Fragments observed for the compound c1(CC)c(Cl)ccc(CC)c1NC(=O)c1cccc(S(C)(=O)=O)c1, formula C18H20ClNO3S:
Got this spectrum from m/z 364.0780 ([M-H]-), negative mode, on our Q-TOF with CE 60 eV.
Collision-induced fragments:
[267.0844 3.3%; 193.0305 3.1%; 139.9934 6.7%; 92.0265 16.1%; 78.9857 100.0%; 63.9627 29.7%]
Collision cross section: 187.8
